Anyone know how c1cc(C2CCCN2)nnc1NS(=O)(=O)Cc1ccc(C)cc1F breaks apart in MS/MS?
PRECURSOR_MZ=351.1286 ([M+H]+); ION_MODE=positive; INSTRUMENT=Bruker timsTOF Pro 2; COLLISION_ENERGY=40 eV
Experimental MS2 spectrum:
LARGE (over 30%): m/z 123.0608 [C8H8F+]
MEDIUM (5 to 30%): m/z 270.1405; 258.1405; 218.1096; 148.0871 [C8H10N3+]; 136.0874 [C7H10N3+]; 96.0557 [C4H6N3+]
SMALL (up to 5%): m/z 244.1241; 165.1135 [C8H13N4+]; 138.0717; 133.0766; 103.0544 [C8H7+]; 77.0385 [C6H5+]; 70.0651 [C4H8N+]
